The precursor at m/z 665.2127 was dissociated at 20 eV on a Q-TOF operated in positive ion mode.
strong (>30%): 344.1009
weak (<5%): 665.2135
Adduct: [2M+Na]+
Formula: C18H15N3O3
